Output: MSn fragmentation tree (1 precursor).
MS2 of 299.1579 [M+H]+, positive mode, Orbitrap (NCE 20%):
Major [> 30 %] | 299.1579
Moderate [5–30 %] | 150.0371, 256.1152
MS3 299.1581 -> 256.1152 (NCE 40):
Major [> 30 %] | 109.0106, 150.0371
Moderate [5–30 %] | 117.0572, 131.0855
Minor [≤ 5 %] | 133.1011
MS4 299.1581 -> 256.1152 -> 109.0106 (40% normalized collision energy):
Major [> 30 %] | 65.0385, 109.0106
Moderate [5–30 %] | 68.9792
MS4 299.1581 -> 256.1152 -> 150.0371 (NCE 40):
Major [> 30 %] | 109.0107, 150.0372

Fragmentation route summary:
C18H23N2S+ -(C2H5N)-> C16H18NS+ -(C10H13N)-> C6H5S+
C18H23N2S+ -(C2H5N)-> C16H18NS+ -(C8H10)-> C8H8NS+
formula	C18H22N2S
name	Vortioxetine
smiles	Cc1ccc(Sc2ccccc2N2CCNCC2)c(C)c1
